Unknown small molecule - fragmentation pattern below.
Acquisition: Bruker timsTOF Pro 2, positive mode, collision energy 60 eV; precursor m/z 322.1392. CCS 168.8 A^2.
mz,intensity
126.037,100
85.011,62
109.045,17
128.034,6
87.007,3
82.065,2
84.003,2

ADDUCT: [M+H]+
FORMULA: C16H20FN3OS
SMILES: Cc1nc(C(C)NC(=O)NCCCc2cccc(F)c2)cs1
